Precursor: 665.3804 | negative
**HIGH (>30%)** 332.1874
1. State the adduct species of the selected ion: [2M-H]-
2. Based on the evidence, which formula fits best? C19H27NO4
3. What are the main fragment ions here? 332.1874 C19H26NO4-
4. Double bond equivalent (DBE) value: 7
5. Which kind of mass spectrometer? Bruker timsTOF Pro 2
6. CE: 20 eV
7. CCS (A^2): 262.6
